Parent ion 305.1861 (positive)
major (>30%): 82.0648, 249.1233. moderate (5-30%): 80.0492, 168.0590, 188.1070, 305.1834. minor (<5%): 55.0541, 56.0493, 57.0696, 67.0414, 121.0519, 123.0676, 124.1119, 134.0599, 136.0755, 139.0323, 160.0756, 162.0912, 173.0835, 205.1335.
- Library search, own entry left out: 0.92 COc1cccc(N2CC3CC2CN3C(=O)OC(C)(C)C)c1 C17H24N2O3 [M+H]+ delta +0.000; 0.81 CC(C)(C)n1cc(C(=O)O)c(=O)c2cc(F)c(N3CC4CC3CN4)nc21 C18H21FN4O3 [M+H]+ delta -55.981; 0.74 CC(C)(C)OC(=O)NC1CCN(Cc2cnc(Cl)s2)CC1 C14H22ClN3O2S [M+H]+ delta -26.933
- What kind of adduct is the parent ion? [M+H]+
- Candidate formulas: C17H24N2O3 (+0.4 ppm), C15H26F2N2S (+1.1 ppm), C10H24N8OS (-1.8 ppm), C12H25ClN6O (+3.2 ppm), C12H24F4N2O2 (+4.7 ppm); 7 CHNOPSFCl formulas within 5 ppm
- Predicted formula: C17H24N2O3
- Precursor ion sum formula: C17H25N2O3+
- Annotated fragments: 249.1233 C13H17N2O3+; 82.0648 C5H8N+; 80.0492 C5H6N+
- Neutral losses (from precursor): C4H8 (butene) to 249.1233
- Substructures: methoxy, aniline nitrogen, carbamate, benzene ring, piperazine, pyrrolidine
- What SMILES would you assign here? C1C2CC(CN2c2ccccc2OC)N1C(=O)OC(C)(C)C
- Which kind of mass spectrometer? Orbitrap ID-X
- Collision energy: merged NCE 15/20/30/60
